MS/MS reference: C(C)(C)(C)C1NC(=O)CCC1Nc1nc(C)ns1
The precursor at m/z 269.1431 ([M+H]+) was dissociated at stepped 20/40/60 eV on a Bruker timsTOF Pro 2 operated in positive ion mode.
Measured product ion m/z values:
74.0065   6
75.0017   7
84.0449   28 [C4H6NO+]
86.0064   11
98.0606   12 [C5H8NO+]
109.1016   6 [C8H13+]
113.0172   9 [C4H5N2S+]
114.0010   7
116.0281   52 [C3H6N3S+]
141.0121   19
142.0084   10
154.0438   31 [C6H8N3S+]
154.1231   20 [C9H16NO+]
182.0387   100 [C7H8N3OS+]
196.0543   9 [C8H10N3OS+]
196.1451   8
211.0906   9
228.1172   18
252.1170   15 [C12H18N3OS+]
269.1434   79 [C12H21N4OS+]
Collision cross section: 165.8
